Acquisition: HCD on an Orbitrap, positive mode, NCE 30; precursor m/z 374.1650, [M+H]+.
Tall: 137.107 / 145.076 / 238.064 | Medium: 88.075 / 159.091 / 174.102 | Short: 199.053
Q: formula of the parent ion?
C18H24N5O2S+
Which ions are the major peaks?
238.064 C10H12N3O2S+; 174.102 C10H12N3+; 159.091 C10H11N2+; 145.076 C9H9N2+; 137.107 C8H13N2+
Looking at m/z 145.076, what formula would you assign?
C9H9N2+
What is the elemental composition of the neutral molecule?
C18H23N5O2S
Calculate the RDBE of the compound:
10
Functional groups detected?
sulfonamide; benzene ring; pyrazole
Compound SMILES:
Cn1nc2c(c1S(=O)(=O)NCCc1nn(C)c3ccccc13)CCCC2
